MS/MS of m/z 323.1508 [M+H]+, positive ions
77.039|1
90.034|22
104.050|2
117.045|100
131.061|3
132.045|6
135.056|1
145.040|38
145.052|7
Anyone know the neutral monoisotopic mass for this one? 322.1430
Candidate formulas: C11H18N10S (-0.4 ppm), C18H18N4O2 (+1.7 ppm), C9H21F3N4O5 (-8.9 ppm); 39 CHNOPSFCl formulas within 10 ppm
What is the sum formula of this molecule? C18H18N4O2
Annotated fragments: 145.040 C8H5N2O+, 132.045 C8H6NO+, 131.061 C8H7N2+, 117.045 C7H5N2+, 90.034 C6H4N+
Which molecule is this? N-{2-[(N-methylacetamido)methyl]phenyl}-1H-1,3-benzodiazole-5-carboxamide
Proposed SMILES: CC(=O)N(C)Cc1ccccc1NC(=O)c1ccc2[nH]cnc2c1
Instrument: Bruker timsTOF Pro 2
Which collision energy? 60 eV
Collision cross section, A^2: 179.0
